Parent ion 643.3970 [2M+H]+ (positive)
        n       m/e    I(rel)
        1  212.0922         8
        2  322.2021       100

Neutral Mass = 321.1940
Formula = C18H27NO4
Fragments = 322.2021 C18H28NO4+, 212.0922 C10H14NO4+
Rdbe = 6
Groups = amide, alcohol, methoxy, benzene ring, long alkyl chain
Smiles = COc1ccc(C(=O)NC2CCCCCCC2)cc1OCCO
Instrument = Bruker timsTOF Pro 2
Collision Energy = 40 eV
Ccs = 260.5
